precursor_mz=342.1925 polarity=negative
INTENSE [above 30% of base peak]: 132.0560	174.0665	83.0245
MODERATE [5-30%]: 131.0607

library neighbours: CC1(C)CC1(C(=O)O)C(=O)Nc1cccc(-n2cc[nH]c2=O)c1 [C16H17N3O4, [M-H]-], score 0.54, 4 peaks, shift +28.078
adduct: [M-H]-
neutral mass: 343.2008
formula: C18H25N5O2
smiles: Cc1nc(-c2cccc(NC(=O)NCCC3CCN(C)CC3)c2)no1
instrument: Orbitrap ID-X
collision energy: 30% (normalized)
